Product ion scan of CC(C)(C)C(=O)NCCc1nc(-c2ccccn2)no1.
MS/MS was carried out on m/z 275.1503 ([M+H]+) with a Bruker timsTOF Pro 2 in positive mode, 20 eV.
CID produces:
174.067|100,275.151|15,191.094|6,201.078|4,102.092|4,257.140|4,120.056|3
CCS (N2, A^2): 159.2
